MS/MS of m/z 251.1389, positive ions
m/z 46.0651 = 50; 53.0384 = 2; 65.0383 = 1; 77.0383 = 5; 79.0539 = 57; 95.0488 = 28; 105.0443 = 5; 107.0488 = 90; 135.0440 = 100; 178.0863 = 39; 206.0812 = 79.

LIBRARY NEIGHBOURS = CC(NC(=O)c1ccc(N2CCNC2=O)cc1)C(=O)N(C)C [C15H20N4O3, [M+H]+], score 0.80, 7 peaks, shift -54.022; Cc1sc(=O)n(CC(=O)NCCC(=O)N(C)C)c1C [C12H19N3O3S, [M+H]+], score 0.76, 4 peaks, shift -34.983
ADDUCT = [M+H]+
CANDIDATE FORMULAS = C11H20F2N2S (+0.4 ppm), C13H18N2O3 (-0.5 ppm), C8H19ClN6O (+2.9 ppm), C7H19N6O2P (+3.7 ppm)
FORMULA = C13H18N2O3
PRECURSOR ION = C13H19N2O3+
FRAGMENTS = 206.0812 C11H12NO3+, 135.0440 C8H7O2+, 107.0488 C7H7O+, 79.0539 C6H7+, 46.0651 C2H8N+
GROUPS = amide; furan
SMILES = CC(NC(=O)c1ccoc1C1CC1)C(=O)N(C)C
INSTRUMENT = Orbitrap ID-X
COLLISION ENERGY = merged NCE 15/20/60
